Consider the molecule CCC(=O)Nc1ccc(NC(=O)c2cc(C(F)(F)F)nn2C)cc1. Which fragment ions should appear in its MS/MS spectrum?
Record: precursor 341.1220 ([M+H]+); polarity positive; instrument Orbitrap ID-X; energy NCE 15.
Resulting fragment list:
98.096 , 15
135.117 , 5
285.092 , 8 <C15H12FN3O2+>
299.115 , 13
317.125 , 100
321.116 , 100 <C15H15F2N4O2+>
341.121 , 25
